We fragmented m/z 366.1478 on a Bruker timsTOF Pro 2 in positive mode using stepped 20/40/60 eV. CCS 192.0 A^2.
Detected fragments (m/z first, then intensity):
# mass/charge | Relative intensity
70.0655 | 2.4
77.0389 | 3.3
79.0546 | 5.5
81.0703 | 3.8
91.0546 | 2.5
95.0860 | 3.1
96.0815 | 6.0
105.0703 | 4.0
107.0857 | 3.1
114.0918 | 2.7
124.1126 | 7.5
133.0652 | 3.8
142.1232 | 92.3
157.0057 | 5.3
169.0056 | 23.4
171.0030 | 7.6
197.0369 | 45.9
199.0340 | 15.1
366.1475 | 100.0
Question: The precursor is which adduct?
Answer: [M+H]+
Question: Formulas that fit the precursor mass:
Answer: C16H25ClFNO5 (0.0 ppm), C15H25FNO6P (+0.5 ppm), C17H20F5NO2 (-2.5 ppm), C10H23N9O2S2 (-3.0 ppm), C19H24ClNO4 (+3.1 ppm); 82 CHNOPSFCl formulas within 10 ppm
Question: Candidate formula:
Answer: C19H24ClNO4
Question: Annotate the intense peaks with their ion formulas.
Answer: 197.0369 C10H10ClO2+, 169.0056 C8H6ClO2+, 142.1232 C8H16NO+
Question: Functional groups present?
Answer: amide; benzene ring; piperidine; aryl chloride
Question: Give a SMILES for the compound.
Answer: O=C(Cc1cc(Cl)c2c(c1)OCCCO2)N1CCCC2COCCC21
Question: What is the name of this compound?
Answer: 2-(9-chloro-3,4-dihydro-2H-1,5-benzodioxepin-7-yl)-1-{octahydro-1H-pyrano[4,3-b]pyridin-1-yl}ethan-1-one
